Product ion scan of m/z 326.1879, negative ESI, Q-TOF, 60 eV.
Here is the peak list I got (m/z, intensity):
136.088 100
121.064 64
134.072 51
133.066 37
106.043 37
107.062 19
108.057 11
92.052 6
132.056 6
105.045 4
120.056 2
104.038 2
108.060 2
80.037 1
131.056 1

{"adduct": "[M-H]-", "neutral_mass": "327.1947", "precursor_ion": "C19H24N3O2-", "formula": "C19H25N3O2", "rdbe": "9", "smiles": "COc1cccc(CC(C)CC(=O)Nc2c3c(nn2C)CCC3)c1"}
